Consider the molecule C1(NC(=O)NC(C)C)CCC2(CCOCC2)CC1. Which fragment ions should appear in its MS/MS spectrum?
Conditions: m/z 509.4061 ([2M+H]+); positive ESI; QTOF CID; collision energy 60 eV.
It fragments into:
- 30-100%: 103.0868; 255.2070
- 5-30%: 93.0706; 109.1018; 135.1170; 153.1262; 170.1525
- 0-5%: 67.0559; 79.0551; 81.0715; 107.0839
CCS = 246.7
